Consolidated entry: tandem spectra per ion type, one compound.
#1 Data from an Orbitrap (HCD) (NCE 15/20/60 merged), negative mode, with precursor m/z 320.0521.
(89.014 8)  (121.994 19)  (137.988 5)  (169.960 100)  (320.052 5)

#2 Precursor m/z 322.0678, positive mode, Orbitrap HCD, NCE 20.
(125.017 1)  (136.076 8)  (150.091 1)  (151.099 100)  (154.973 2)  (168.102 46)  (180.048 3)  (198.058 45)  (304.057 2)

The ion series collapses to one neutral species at 321.0594 from 320.0521 as [M-H]-; 321.0605 from 322.0678 as [M+H]+.
- Formula: C14H15N3O2S2
- Label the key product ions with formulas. from the [M+H]+ precursor, 198.058 C9H12NO2S+; 180.048 C9H10NOS+; 151.099 C9H13NO+; 136.076 C8H10NO+
- Connectivity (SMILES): COc1c(C)cnc(C[S+]([O-])c2nc3sccc3[nH]2)c1C
